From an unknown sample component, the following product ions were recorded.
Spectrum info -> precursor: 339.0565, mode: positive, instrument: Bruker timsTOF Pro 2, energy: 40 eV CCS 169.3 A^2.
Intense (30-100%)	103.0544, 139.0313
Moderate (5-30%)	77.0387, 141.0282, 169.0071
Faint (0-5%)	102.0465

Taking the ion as [M+H]+, the neutral mass is 339.0565 - 1.0073 = 338.0492 Da.
Elemental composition C15H15ClN2O3S (+0.1 ppm, RDBE 9), picked from 121 formulas within 10 ppm.
Observed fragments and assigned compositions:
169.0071 C6H5N2O2S+, loss of C9H11ClO
139.0313 C8H8Cl+, loss of C7H8N2O3S
103.0544 C8H7+, loss of C7H9ClN2O3S
77.0387 C6H5+, loss of C9H11ClN2O3S; phenyl
The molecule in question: methyl 4-{[2-(2-chlorophenyl)ethyl]sulfanyl}-6-methyl-2-oxo-1,2-dihydropyrimidine-5-carboxylate (C15H15ClN2O3S), SMILES COC(=O)c1c(SCCc2ccccc2Cl)nc(=O)[nH]c1C.
